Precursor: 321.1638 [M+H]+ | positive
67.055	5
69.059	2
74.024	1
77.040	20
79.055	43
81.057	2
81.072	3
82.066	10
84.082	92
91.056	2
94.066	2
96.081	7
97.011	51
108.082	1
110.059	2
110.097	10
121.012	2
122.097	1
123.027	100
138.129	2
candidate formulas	C17H24N2O2S (+2.1 ppm), C19H22F2O2 (-7.1 ppm), C14H25F5S (-10.0 ppm); 36 CHNOPSFCl formulas within 10 ppm
formula	C17H24N2O2S
fragments	123.027 C7H7S+; 97.011 C5H5S+; 84.082 C5H10N+; 79.055 C6H7+; 77.040 C6H5+
diagnostic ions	84.082 = tetrahydropyridinium (piperidine type)
smiles	O=C(NC1CC1c1ccsc1)N1CCC(OC2CCC2)CC1
instrument	Bruker timsTOF Pro 2
collision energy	60 eV
ccs	178.2
